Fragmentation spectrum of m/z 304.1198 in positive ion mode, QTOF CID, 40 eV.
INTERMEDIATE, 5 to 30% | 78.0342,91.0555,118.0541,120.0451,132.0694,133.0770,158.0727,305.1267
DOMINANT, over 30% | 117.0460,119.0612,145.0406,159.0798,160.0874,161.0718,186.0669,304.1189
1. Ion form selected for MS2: [M+H]+
2. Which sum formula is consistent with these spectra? C17H13N5O
3. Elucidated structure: n12ccnc1ccc(C(=O)Nc1ccc(-c3ncc[nH]3)cc1)c2
